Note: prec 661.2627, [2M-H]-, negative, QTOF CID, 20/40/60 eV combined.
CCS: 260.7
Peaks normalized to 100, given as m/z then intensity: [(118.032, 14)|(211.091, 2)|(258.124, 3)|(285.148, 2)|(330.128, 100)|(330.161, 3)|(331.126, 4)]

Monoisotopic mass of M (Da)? 331.1354
Report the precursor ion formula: C34H41N6O4S2-
Determine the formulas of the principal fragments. 330.128 C17H20N3O2S-
What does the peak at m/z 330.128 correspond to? C17H20N3O2S-
Elemental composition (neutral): C17H21N3O2S
IHD? 9
What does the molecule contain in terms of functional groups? phenol, benzene ring
What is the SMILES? Oc1ccc(-c2nnc(NC3CCOC4(CCCC4)C3)s2)cc1
Name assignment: 4-[5-({6-oxaspiro[4.5]decan-9-yl}amino)-1,3,4-thiadiazol-2-yl]phenol
